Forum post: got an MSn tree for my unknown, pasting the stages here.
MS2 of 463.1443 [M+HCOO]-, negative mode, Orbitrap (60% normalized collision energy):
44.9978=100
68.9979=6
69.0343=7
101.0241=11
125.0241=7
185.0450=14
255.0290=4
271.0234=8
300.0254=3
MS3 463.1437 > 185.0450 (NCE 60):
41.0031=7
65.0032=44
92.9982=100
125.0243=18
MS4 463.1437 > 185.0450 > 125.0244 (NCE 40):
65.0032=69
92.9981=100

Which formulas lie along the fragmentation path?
C19H27O13- -(C11H18O8)-> C8H9O5- -(C2H4O2)-> C6H5O3-
What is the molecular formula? C18H26O11. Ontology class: Prenol lipids / Terpene glycosides. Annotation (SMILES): CC=C1C(OC2OC(CO)C(O)C(O)C2O)OC=C(C(=O)OC)C1CC(=O)OC. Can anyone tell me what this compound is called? oleoside dimethyl ester.
